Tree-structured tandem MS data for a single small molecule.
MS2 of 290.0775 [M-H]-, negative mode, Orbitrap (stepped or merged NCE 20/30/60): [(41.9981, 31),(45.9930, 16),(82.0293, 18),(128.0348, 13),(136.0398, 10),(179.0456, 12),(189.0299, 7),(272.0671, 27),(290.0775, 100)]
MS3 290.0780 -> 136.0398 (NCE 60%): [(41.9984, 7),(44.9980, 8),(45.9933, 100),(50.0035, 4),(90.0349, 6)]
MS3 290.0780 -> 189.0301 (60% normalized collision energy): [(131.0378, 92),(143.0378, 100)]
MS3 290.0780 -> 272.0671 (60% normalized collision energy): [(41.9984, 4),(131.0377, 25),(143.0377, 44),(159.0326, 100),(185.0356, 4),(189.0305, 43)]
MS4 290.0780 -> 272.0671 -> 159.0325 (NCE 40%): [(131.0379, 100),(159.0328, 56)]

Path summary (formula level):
C13H12N3O5- -(C6H6N2O3)-> C7H6NO2-
C13H12N3O5- -(C4H7NO2)-> C9H5N2O3-
C13H12N3O5- -(H2O)-> C13H10N3O4- -(C4H5N2O2)-> C9H5NO2-
FORMULA: C13H13N3O5
SMILES: Cc1c(C(=O)NC2CCC(=O)NC2=O)cccc1[N+](=O)[O-]
